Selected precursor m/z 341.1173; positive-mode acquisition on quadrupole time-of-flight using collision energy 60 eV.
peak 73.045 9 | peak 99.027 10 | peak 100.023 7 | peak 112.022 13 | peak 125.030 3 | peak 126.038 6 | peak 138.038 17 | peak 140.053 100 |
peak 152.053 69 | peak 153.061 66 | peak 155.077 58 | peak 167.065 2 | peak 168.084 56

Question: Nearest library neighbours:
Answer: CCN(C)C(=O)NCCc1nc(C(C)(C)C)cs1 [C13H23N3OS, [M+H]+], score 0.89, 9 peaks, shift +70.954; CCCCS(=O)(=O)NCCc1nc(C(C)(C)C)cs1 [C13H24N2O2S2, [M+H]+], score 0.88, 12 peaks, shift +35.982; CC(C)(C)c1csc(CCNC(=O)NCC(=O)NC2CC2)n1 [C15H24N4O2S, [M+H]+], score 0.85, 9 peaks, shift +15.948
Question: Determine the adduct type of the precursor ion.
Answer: [M+H]+
Question: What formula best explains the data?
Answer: C13H22F2N2O2S2
Question: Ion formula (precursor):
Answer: C13H23F2N2O2S2+
Question: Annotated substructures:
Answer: sulfonamide; thiazole
Question: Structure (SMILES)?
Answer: CC(F)(F)CCS(=O)(=O)NCCc1nc(C(C)(C)C)cs1
